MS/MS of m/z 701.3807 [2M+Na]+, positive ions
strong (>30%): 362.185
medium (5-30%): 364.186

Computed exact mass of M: 339.1947. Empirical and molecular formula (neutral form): C20H25N3O2. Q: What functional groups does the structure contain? amide; aniline nitrogen; benzene ring. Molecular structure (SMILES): CC(=O)Nc1ccc(C)cc1NCC(=O)N(c1ccccc1)C(C)C. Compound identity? 2-[(2-acetamido-5-methylphenyl)amino]-N-phenyl-N-(propan-2-yl)acetamide. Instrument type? Bruker timsTOF Pro 2. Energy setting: 40 eV. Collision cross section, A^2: 262.0.
